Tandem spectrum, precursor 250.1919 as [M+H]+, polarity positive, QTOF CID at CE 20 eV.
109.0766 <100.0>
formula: C14H23N3O
precursor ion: C14H24N3O+
fragments: 109.0766 C6H9N2+
groups: secondary amine, pyrazole
smiles: Cc1c(CNC2CCCC23CCCO3)cnn1C
